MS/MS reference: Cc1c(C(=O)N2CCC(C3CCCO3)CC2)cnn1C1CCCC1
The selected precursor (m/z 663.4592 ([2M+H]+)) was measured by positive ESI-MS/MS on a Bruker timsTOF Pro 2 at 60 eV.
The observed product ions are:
177.103: 100 | 109.040: 18 | 332.235: 13 | 264.172: 6 | 156.139: 3
Ion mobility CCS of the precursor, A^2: 268.9
